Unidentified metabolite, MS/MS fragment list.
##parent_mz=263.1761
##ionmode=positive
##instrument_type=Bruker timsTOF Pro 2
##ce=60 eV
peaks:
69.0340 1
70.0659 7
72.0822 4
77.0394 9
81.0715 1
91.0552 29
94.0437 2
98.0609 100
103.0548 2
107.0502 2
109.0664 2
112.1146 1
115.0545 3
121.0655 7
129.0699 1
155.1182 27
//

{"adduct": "[M+H]+", "formula": "C15H22N2O2", "smiles": "Cc1cccc(OCC(C)NC(=O)N2CCCC2)c1"}
